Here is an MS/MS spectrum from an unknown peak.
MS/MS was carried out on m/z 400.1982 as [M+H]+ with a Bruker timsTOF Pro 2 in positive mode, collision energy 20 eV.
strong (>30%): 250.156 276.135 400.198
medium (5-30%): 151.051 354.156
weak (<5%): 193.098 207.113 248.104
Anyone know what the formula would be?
C20H25N5O4
What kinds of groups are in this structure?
ester; methoxy; aniline nitrogen; urea; pyridine
Any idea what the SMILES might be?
CCOC(=O)c1ccc(N2CCCN(C(=O)Nc3cccnc3OC)CC2)nc1
